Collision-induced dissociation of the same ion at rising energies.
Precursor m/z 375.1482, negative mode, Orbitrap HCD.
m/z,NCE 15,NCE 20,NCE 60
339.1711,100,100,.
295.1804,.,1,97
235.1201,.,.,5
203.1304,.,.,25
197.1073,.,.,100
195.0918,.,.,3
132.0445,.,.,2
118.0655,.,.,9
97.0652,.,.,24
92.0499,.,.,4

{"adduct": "[M+Cl]-", "fragments": "339.1711 C20H23N2O3-; 295.1804 C19H23N2O-", "formula": "C20H24N2O3", "smiles": "CC(C)(CC(=O)O)CC(=O)Nc1cccc(CCc2ccncc2)c1"}
